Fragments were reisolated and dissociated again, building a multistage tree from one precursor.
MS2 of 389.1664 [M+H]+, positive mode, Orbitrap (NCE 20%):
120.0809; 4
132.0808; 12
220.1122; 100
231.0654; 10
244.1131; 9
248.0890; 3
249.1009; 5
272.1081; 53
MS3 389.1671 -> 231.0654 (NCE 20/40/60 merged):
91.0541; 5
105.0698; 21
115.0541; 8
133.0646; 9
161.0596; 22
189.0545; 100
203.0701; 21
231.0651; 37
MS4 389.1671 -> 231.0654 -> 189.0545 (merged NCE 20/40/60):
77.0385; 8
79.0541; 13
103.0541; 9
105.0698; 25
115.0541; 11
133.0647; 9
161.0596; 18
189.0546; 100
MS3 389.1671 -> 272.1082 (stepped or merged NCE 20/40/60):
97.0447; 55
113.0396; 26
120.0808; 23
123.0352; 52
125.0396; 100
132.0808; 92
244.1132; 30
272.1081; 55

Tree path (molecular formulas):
C24H22FN2O2+ -(C8H7N)-> C16H15FNO2+
What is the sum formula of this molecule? C24H21FN2O2
What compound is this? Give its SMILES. O=C(COc1ccc(F)cc1)NCC(c1ccccc1)c1c[nH]c2ccccc12
